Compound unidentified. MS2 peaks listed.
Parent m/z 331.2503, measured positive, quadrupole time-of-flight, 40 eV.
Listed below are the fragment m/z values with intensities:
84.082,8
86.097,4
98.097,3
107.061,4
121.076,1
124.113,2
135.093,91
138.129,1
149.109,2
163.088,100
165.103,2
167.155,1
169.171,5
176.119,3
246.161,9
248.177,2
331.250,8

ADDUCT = [M+H]+
FORMULA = C19H30N4O
SMILES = O=C(Cc1cnn2c1CCCC2)N1CCC(N2CCCCC2)CC1
